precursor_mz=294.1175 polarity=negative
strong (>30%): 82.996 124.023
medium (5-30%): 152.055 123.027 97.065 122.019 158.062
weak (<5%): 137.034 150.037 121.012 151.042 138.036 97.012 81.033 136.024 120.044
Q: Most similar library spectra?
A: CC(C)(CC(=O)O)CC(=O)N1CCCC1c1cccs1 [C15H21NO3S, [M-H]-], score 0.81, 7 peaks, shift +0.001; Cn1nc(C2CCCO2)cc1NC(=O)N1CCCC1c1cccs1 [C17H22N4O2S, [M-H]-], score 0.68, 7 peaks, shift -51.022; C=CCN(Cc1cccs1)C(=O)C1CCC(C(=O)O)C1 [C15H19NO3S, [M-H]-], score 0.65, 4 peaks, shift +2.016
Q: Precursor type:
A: [M-H]-
Q: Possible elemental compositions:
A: C8H21N7OS2 (-0.4 ppm), C15H21NO3S (+1.9 ppm), C11H20F2N3O2P (-4.6 ppm), C9H22N5O2PS (+5.4 ppm), C7H17F4N5O3 (-6.7 ppm); 20 CHNOPSFCl formulas within 10 ppm
Q: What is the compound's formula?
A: C15H21NO3S
Q: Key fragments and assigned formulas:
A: 152.055 C8H10NS-; 124.023 C6H6NS-; 123.027 C7H7S-; 122.019 C7H6S-; 121.012 C7H5S-; 97.065 C6H9O-; 82.996 C4H3S-
Q: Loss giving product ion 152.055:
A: C7H10O3
Q: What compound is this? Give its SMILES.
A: CC(C)(CC(=O)O)CC(=O)N1CCCC1c1ccsc1
Q: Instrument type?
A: Bruker timsTOF Pro 2
Q: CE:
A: 60 eV
Q: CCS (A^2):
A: 169.8
